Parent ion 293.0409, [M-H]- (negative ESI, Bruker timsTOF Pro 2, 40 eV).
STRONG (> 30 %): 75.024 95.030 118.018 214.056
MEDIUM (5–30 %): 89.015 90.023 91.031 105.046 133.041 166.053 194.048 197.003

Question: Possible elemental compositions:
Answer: C13H8F6O (+0.8 ppm), C13H11FN2O3S (+2.5 ppm), C14H4F2N6 (+5.5 ppm), C13H14ClF3S (+8.5 ppm); 66 CHNOPSFCl formulas within 10 ppm
Question: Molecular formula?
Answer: C13H11FN2O3S
Question: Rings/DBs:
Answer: 9
Question: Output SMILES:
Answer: CS(=O)(=O)c1ccc(NC(=O)c2ccccc2F)cn1
